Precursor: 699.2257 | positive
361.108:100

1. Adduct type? [2M+Na]+
2. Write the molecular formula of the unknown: C18H15FN4O2
3. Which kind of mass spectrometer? Bruker timsTOF Pro 2
4. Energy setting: 20 eV
5. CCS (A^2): 273.1
